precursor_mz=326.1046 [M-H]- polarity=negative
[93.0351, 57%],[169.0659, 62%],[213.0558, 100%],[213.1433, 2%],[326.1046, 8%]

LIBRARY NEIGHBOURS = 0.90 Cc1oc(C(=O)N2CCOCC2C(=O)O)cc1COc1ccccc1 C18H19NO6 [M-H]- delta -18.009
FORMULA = C18H17NO5
PRECURSOR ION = C18H16NO5-
FRAGMENTS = 169.0659 C12H9O-; 93.0351 C6H5O-
SMILES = O=C(O)C1COCCN1C(=O)c1ccc(Oc2ccccc2)cc1
NAME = 4-(4-phenoxybenzoyl)morpholine-3-carboxylic acid
INSTRUMENT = Bruker timsTOF Pro 2
COLLISION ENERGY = stepped 20/40/60 eV
CCS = 184.8
